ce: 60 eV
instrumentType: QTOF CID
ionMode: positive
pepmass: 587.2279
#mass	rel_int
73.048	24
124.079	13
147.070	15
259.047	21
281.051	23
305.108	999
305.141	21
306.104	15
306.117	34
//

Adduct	[2M+Na]+
Formula	C11H17F3N2O3
Smiles	CC1C(=O)NCCCN1C(=O)CCOCC(F)(F)F
Name	3-methyl-4-[3-(2,2,2-trifluoroethoxy)propanoyl]-1,4-diazepan-2-one
